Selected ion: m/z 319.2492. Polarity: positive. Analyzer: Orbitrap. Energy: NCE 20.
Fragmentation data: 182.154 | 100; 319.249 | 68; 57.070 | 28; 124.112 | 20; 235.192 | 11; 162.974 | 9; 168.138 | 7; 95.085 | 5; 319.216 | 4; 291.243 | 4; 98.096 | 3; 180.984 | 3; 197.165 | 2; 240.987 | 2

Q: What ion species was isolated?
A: [M+H]+
Q: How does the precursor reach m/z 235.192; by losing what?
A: C5H8O
Q: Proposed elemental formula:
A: C18H30N4O
Q: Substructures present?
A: amide; piperidine
Q: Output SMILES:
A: CC(C)(C)C(=O)N1CCCC(Cn2cc(C3CCCC3)nn2)C1
